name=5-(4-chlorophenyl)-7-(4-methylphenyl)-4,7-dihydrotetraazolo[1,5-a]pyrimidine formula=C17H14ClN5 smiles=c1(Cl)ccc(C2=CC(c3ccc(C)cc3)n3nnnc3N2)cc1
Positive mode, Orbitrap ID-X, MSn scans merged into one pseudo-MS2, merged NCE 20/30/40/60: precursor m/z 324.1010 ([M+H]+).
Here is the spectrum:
75.023[36][C6H3+] 89.039[23][C7H5+] 91.054[21][C7H7+] 102.046[29][C8H6+] 115.054[21][C9H7+] 117.057[38][C8H7N+] 137.015[42][C8H6Cl+] 138.010[19] 159.092[25] 267.081[100] 296.095[40]
